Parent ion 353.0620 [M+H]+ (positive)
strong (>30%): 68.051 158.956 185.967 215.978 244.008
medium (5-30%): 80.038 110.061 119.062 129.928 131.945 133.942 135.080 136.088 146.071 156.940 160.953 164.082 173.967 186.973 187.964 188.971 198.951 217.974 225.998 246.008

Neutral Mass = 352.0535
Formula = C14H17BrN4O2
Smiles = Cc1noc(C)c1COC1CCN(c2ncncc2Br)C1
Instrument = Bruker timsTOF Pro 2
Collision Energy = 60 eV
Ccs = 162.8
